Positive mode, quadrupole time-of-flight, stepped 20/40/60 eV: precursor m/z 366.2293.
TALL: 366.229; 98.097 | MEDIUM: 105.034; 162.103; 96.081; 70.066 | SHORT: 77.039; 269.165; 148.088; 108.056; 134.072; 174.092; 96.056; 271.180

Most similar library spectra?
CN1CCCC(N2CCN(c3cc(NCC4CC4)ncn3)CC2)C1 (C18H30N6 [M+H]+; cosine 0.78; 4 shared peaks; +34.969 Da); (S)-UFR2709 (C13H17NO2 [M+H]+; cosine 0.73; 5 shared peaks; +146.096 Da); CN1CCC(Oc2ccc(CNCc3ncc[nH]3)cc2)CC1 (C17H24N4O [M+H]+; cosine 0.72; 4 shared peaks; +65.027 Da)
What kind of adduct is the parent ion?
[M+H]+
MolecularFormula:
C21H27N5O
Give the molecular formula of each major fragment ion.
162.103 C9H12N3+, 105.034 C7H5O+, 98.097 C6H12N+
In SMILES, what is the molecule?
O=C(c1ccccc1)N1CCC(CN2CCC(Nc3cccnn3)CC2)C1
